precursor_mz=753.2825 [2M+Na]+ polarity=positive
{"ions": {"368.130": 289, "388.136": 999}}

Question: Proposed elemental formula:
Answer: C17H18F3N5O
Question: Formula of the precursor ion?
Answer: C34H36F6N10NaO2+
Question: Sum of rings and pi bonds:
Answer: 10
Question: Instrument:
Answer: Bruker timsTOF Pro 2
Question: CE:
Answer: 40 eV
Question: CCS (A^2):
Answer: 262.7
